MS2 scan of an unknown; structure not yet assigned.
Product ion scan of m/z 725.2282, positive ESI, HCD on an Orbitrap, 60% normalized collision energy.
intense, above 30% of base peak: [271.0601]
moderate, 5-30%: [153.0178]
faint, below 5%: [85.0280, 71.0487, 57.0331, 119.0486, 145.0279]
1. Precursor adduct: [M+H]+
2. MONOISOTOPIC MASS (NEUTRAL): 724.2215
3. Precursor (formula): C33H41O18+
4. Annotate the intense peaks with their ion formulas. 271.0601 C15H11O5+; 153.0178 C7H5O4+; 85.0280 C4H5O2+; 71.0487 C4H7O+
5. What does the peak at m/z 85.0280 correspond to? C4H5O2+
6. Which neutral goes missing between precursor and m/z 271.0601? C18H30O13
7. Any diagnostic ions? 153.0178 = flavonoid A-ring RDA ion (1,3A+)
8. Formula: C33H40O18
9. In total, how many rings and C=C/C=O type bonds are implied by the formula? 14
10. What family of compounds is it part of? Phenylpropanoids and polyketides > Flavonoids > Flavonoid glycosides
11. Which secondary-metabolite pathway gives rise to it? Shikimates and Phenylpropanoids > Flavonoids > Flavones
12. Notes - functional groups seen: phenol, alcohol, glycoside, benzene ring
13. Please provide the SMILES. CC1OC(OCC2OC(Oc3cc(O)c4c(=O)cc(-c5ccc(O)cc5)oc4c3)C(OC3OC(C)C(O)C(O)C3O)C(O)C2O)C(O)C(O)C1O
14. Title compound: Ligustroflavone
15. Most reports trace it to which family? Oleaceae
